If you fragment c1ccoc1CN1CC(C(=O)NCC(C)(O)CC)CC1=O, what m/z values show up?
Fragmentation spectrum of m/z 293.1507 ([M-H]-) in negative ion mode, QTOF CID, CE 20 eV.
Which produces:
[96.0455, 3%] | [98.0246, 16%] | [110.0248, 11%] | [112.0405, 31%] | [124.0393, 4%] | [170.1178, 5%] |
[184.0978, 57%] | [190.0503, 27%] | [196.0982, 6%] | [293.1514, 100%]
CCS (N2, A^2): 174.0
